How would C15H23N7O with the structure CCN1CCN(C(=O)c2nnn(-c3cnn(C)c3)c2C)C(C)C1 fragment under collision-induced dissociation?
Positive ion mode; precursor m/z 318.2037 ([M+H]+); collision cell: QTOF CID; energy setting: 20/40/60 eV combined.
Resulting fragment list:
ms2 = [(318.2047, 1.00, "C15H24N7O+"), (164.0829, 0.69, "C8H10N3O+"), (162.0672, 0.48, "C8H8N3O+"), (122.0715, 0.44), (162.1029, 0.24), (137.0718, 0.23, "C7H9N2O+"), (134.0720, 0.18), (127.1235, 0.14, "C7H15N2+"), (129.1393, 0.11, "C7H17N2+"), (124.0875, 0.11), (109.0768, 0.11, "C6H9N2+"), (178.0987, 0.11, "C9H12N3O+")]
CCS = 180.0
